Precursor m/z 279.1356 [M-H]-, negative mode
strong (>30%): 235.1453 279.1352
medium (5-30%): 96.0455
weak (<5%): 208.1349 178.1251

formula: C14H20N2O4
precursor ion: C14H19N2O4-
fragments: 235.1453 C13H19N2O2-; 96.0455 C5H6NO-
rdbe: 6
smiles: Cc1noc(C)c1C(=O)N1C(C)CCC(C(=O)O)C1C
instrument: Bruker timsTOF Pro 2
collision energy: 20 eV
ccs: 167.3
